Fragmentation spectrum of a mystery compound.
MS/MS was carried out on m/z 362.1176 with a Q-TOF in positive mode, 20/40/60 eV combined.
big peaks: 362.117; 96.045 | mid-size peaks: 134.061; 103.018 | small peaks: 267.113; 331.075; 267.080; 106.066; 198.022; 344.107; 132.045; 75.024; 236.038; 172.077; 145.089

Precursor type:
[M+H]+
Elemental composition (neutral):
C17H19N3O4S
Substructures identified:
amide; sulfonamide; benzene ring; pyridine; pyrrolidine
Proposed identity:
N-methyl-4-{[3-(pyridin-3-yloxy)pyrrolidin-1-yl]sulfonyl}benzamide
Annotation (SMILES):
CNC(=O)c1ccc(S(=O)(=O)N2CCC(Oc3cccnc3)C2)cc1
